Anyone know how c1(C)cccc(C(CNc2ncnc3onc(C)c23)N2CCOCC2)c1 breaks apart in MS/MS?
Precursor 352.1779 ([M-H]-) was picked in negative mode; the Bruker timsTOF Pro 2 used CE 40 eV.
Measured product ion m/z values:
strong (>30%): 147.0293 149.0482 161.0439
Ion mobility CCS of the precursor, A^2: 195.4
